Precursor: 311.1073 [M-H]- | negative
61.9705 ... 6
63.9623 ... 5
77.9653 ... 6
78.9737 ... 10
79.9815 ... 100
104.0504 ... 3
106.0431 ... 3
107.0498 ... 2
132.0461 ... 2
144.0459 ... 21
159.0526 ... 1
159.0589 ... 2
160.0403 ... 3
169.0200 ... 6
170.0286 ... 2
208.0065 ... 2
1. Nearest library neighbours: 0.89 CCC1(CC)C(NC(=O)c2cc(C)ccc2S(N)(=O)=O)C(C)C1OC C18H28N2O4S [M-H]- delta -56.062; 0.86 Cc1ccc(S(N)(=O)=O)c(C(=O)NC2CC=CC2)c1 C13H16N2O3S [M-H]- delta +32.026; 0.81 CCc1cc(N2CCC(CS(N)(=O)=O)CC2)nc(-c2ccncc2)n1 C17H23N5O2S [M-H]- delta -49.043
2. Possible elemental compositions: C14H20N2O4S (+0.6 ppm), C13H18FN4O2P (-1.8 ppm), C15H13FN6O (+3.5 ppm), C14H20F4OS (-8.1 ppm); 51 CHNOPSFCl formulas within 10 ppm
3. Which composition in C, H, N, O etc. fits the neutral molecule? C14H20N2O4S
4. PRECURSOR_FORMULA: C14H19N2O4S-
5. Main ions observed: 144.0459 C9H6NO-; 79.9815 H2NO2S-; 78.9737 HNO2S-
6. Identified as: 5-methyl-N-[(1s,3s)-3-ethoxycyclobutyl]-2-sulfamoylbenzamide
7. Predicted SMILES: CCOC1CC(NC(=O)c2cc(C)ccc2S(N)(=O)=O)C1
8. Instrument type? Bruker timsTOF Pro 2
9. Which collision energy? 60 eV
10. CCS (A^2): 184.6
